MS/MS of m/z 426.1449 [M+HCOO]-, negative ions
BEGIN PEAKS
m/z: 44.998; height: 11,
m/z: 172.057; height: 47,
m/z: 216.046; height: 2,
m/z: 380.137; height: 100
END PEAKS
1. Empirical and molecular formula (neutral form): C19H19F4N3O
2. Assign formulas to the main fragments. 380.137 C19H18F4N3O-, 172.057 C11H7FN-
3. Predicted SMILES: O=C(NC1CCN(CC(F)(F)F)CC1)c1ccc(-c2cccc(F)c2)nc1
4. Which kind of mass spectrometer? Orbitrap ID-X
5. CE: merged NCE 15/20/60
